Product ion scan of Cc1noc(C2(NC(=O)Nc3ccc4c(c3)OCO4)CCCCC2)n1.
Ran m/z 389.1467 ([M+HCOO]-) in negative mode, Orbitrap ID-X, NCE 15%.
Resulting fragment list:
strong (>30%): 44.998 343.141
medium (5-30%): 136.040
weak (<5%): 259.108 389.147
